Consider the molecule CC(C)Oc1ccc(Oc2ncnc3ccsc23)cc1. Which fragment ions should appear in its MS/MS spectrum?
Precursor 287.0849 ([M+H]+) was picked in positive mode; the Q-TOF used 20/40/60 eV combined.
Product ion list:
70.9950:7 93.0338:6[C6H5O+] 98.0062:19 108.9983:2 120.0448:11 126.0012:72 136.0093:9[C6H4N2S+] 153.0121:8[C6H5N2OS+] 245.0384:39[C12H9N2O2S+] 247.0356:3 287.0854:100[C15H15N2O2S+]
Collision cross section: 171.8
